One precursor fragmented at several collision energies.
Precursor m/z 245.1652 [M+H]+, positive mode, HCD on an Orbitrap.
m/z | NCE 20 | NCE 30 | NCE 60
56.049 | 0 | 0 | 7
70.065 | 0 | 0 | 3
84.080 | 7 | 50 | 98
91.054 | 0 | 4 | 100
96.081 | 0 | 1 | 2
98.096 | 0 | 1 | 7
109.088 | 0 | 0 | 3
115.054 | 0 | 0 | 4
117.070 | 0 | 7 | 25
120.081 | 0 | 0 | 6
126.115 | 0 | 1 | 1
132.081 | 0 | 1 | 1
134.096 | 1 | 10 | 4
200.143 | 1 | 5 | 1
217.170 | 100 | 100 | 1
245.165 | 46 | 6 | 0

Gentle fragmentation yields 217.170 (C14H21N2+) as the main ion, while stronger fragmentation makes 91.054 (C7H7+) the main ion.
Which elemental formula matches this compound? C15H20N2O
Which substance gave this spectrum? Verruculotoxin
Top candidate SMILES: O=C1NC(Cc2ccccc2)CN2CCCCC12
Taxa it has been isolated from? Talaromyces verruculosus
